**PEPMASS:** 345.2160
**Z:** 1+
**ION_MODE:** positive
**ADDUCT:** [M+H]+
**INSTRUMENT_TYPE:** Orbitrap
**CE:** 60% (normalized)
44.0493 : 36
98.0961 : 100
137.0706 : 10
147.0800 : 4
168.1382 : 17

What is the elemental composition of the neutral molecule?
C20H28N2O3
Interpreted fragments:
168.1382 C10H18NO+, 147.0800 C10H11O+, 98.0961 C6H12N+, 44.0493 C2H6N+
Compound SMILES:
CCCC(=O)N1CCCC(COc2ccc(C(=O)NC3CC3)cc2)C1
Which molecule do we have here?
4-[(1-BUTANOYLPIPERIDIN-3-YL)METHOXY]-N-CYCLOPROPYLBENZAMIDE
